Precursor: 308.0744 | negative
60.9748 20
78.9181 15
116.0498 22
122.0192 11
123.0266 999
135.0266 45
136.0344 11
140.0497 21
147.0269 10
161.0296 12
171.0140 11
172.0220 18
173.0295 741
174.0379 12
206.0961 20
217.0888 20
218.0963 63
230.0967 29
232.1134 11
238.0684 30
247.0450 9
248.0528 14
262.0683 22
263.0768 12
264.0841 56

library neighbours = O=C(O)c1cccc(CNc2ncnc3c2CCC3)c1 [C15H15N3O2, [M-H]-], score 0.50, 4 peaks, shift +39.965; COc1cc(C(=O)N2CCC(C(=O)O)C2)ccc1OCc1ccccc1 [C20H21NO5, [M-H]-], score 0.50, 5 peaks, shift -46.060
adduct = [M-H]-
neutral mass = 309.0823
formula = C18H15NO2S
precursor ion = C18H14NO2S-
fragments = 264.0841 C17H14NS-, 173.0295 C10H7NS-, 135.0266 C8H7S-, 123.0266 C7H7S-
smiles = Cc1ccc(SCc2nc3ccccc3cc2C(=O)O)cc1
name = 2-{[(4-methylphenyl)sulfanyl]methyl}-3-quinolinecarboxylic acid
instrument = Orbitrap ID-X
collision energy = NCE 60
